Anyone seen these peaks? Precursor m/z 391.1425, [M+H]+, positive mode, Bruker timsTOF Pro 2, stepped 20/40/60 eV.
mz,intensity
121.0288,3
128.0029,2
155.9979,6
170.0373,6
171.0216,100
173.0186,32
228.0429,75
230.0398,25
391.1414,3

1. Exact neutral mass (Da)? 390.1346
2. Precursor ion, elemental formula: C20H24ClN2O4+
3. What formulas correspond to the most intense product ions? 228.0429 C10H11ClNO3+, 171.0216 C8H8ClO2+, 170.0373 C8H9ClNO+, 155.9979 C7H5ClO2+
4. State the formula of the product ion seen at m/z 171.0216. C8H8ClO2+
5. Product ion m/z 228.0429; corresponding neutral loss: C10H13NO
6. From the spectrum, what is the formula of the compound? C20H23ClN2O4
7. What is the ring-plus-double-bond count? 10
8. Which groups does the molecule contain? amide; methoxy; secondary amine; benzene ring; aryl chloride
9. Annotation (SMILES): c12ccccc1OCCC2CNCc1cc(Cl)c(OCC(N)=O)c(OC)c1
